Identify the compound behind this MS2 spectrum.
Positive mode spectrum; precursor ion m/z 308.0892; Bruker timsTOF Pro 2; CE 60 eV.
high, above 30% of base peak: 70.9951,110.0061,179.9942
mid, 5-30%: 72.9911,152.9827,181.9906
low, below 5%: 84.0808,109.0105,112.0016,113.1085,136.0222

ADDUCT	[M+H]+
FORMULA	C14H17N3OS2
SMILES	CC1C(=O)NCCCN1Cc1csc(-c2ccsc2)n1
NAME	3-methyl-4-{[2-(thiophen-3-yl)-1,3-thiazol-4-yl]methyl}-1,4-diazepan-2-one
